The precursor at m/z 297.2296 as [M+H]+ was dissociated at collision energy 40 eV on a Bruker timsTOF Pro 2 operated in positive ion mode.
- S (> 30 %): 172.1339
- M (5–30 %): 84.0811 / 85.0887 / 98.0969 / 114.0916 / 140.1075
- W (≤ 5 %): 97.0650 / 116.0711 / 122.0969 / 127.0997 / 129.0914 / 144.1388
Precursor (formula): C15H29N4O2+. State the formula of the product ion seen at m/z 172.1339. C9H18NO2+. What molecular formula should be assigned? C15H28N4O2. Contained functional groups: methoxy; tertiary amine; morpholine. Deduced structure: CCCn1c(C)nnc1CN1CC(COC)OC(C)(C)C1. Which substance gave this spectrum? 6-(methoxymethyl)-2,2-dimethyl-4-[(5-methyl-4-propyl-4H-1,2,4-triazol-3-yl)methyl]morpholine.
